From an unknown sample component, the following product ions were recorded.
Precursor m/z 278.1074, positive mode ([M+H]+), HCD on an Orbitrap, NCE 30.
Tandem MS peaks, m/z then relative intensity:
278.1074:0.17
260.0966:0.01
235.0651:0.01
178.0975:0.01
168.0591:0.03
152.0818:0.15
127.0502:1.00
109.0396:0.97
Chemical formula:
C12H15N5OS
Predicted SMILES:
Cn1ccc(C(=O)N2CCN(c3nccs3)CC2)n1
